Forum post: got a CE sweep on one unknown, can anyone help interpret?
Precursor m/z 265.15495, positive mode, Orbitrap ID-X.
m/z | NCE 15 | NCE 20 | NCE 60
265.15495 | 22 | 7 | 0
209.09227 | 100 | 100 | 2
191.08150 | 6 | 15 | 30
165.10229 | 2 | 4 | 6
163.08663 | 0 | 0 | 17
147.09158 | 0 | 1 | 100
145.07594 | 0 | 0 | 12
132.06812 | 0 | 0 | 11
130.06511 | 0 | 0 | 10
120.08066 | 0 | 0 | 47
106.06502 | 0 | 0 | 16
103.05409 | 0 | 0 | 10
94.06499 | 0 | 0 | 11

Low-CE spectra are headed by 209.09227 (C10H13N2O3+); high-CE spectra are headed by 147.09158 (C9H11N2+).
ADDUCT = [M+H]+
FRAGMENTS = 209.09227 C10H13N2O3+; 191.08150 C10H11N2O2+; 163.08663 C9H11N2O+; 147.09158 C9H11N2+; 145.07594 C9H9N2+; 132.06812 C8H8N2+; 120.08066 C8H10N+; 106.06502 C7H8N+
FORMULA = C14H20N2O3
SMILES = CC(C)(C)OC(=O)N1CCc2nc(CO)ccc2C1
